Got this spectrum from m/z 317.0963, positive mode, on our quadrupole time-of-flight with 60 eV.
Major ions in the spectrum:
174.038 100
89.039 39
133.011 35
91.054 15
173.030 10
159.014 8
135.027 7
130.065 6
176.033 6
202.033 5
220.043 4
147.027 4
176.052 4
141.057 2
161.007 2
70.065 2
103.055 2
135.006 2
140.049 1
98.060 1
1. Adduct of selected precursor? [M+H]+
2. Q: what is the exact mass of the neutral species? 316.0882
3. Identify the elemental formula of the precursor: C16H17N2O3S+
4. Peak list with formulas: 220.043 C11H10NO2S+, 202.033 C11H8NOS+, 174.038 C10H8NS+, 173.030 C10H7NS+, 159.014 C9H5NS+, 130.065 C9H8N+, 91.054 C7H7+, 89.039 C7H5+
5. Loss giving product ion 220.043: C5H7NO
6. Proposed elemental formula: C16H16N2O3S
7. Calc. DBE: 10
8. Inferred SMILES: Cc1nc(-c2cccc(C(=O)OCC3CCC(=O)N3)c2)cs1
9. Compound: (5-oxopyrrolidin-2-yl)methyl 3-(2-methyl-1,3-thiazol-4-yl)benzoate
